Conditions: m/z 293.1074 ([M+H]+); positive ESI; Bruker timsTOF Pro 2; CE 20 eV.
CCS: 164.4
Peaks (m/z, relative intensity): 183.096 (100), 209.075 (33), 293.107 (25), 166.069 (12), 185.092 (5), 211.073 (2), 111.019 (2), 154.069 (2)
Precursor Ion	C13H17N4O2S+
Formula	C13H16N4O2S
Rdbe	8
Smiles	Cc1nc2c(s1)CCCC2CNC(=O)Nc1ccon1
